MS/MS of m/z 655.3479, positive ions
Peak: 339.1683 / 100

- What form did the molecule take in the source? [2M+Na]+
- Top-ranked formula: C18H24N2O3
- Give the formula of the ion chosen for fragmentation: C36H48N4NaO6+
- MS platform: Bruker timsTOF Pro 2
- Collision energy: 60 eV
- Collision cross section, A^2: 265.1
